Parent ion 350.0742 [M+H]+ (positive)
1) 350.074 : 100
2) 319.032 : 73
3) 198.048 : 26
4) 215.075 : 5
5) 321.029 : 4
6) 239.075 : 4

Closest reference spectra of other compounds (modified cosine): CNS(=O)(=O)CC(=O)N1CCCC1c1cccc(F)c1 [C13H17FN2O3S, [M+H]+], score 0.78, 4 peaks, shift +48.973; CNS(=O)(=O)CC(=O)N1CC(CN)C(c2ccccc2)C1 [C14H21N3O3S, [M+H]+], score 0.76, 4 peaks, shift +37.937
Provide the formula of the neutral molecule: C13H17ClFN3O3S
Observed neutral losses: CH5N (methylamine) to 319.032
Can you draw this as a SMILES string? c1cc(N2CCC(NC(=O)CS(=O)(=O)NC)C2)cc(Cl)c1F
Library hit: N-[1-(3-chloro-4-fluorophenyl)pyrrolidin-3-yl]-2-(methylsulfamoyl)acetamide
Instrument: Bruker timsTOF Pro 2
CE: 20 eV
CCS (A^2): 178.0
